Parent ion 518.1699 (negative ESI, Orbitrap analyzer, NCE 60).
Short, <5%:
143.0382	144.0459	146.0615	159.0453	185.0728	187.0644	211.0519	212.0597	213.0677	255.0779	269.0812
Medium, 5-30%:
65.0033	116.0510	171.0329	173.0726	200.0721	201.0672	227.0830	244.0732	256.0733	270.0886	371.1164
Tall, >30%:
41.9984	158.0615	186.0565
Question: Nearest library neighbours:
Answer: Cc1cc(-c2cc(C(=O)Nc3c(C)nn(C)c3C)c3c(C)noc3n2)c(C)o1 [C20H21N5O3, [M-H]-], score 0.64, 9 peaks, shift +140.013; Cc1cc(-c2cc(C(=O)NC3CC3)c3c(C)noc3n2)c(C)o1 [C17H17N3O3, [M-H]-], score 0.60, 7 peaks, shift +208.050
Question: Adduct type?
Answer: [M+HCOO]-
Question: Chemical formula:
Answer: C25H23N5O5
Question: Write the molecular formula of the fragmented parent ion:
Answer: C26H24N5O7-
Question: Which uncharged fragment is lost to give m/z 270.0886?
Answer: C12H12N2O4
Question: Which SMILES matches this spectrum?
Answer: Cc1cc(-c2cc(C(=O)NCc3cccc(C4(C)NC(=O)NC4=O)c3)c3c(C)noc3n2)c(C)o1
